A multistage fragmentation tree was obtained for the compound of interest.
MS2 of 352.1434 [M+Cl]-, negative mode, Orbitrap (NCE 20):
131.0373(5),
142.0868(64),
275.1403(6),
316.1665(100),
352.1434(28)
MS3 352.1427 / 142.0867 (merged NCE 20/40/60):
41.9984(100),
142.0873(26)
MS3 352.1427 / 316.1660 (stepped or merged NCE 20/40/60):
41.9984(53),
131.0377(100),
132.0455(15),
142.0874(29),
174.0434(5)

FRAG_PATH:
C17H23ClN3O3-, minus C10H11ClN2O gives C7H12NO2-
C17H23ClN3O3-, minus ClH gives C17H22N3O3-
What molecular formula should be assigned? C17H23N3O3. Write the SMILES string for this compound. Cc1noc(-c2ccccc2)c1NC(=O)NC(C)(C)C(C)(C)O.
